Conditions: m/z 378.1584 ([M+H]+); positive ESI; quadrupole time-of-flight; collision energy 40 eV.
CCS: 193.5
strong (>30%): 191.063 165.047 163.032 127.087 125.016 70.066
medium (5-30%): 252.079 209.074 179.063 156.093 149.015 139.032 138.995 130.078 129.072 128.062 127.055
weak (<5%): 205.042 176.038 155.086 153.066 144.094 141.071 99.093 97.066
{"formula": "C19H24ClN3O3", "diagnostic_ions": "125.016 = chlorobenzyl", "groups": "lactam, urea, benzene ring, aryl chloride", "smiles": "O=C(NCC1(c2cccc(Cl)c2)CCOCC1)N1CC(=O)N(C2CC2)C1"}
